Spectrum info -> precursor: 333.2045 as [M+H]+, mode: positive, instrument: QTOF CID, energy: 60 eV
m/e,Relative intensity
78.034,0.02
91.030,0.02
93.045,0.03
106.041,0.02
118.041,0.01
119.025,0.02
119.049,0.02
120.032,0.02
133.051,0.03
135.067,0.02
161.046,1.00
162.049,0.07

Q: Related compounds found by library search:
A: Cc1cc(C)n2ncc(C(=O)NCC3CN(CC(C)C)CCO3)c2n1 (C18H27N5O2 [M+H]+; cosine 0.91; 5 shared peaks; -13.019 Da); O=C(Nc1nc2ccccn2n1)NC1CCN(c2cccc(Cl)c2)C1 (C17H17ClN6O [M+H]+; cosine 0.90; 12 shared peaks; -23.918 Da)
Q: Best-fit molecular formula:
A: C16H24N6O2
Q: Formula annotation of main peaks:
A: 161.046 C7H5N4O+, 93.045 C5H5N2+
Q: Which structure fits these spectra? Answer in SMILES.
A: CC(C)(C)CNC(=O)C(C)(C)NC(=O)Nc1nc2ccccn2n1
